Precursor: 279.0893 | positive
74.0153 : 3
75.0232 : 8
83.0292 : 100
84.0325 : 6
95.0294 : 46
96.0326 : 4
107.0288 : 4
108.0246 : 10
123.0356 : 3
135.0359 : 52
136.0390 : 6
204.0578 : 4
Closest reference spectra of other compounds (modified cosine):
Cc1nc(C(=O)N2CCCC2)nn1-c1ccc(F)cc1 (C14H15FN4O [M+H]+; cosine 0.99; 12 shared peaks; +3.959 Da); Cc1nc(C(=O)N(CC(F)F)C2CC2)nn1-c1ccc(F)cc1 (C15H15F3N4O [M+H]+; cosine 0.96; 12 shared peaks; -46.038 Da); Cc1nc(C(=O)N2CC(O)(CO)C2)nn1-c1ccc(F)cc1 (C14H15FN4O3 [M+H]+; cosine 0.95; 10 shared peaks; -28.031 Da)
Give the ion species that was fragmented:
[M+H]+
What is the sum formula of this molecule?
C12H11FN4O3
Exercise: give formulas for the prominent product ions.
204.0578 C10H7FN3O+, 95.0294 C6H4F+, 75.0232 C6H3+
Rings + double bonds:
9
Identify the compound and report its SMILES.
c1(-n2nc(C(=O)NCC(=O)O)nc2C)ccc(F)cc1
Instrument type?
Bruker timsTOF Pro 2
CE:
60 eV
Collision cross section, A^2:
164.7
